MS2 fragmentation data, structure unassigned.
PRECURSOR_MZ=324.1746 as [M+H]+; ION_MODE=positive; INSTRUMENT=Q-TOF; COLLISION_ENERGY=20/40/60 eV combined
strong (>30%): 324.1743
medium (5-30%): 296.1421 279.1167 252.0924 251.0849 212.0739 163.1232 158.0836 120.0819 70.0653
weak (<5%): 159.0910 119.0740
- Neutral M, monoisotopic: 323.1667
- What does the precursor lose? C2H4 (ethylene) to 296.1421
- Can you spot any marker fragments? 70.0653 = pyrrolinium (proline/pyrrolidine immonium)
- What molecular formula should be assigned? C16H25N3O2S
- Rings/DBs: 6
- Functional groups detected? secondary amine, tertiary amine, aniline nitrogen, benzene ring, piperazine, pyrrolidine
- In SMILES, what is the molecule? CCS(=O)(=O)c1ccc(N2CCN(C3CCNC3)CC2)cc1
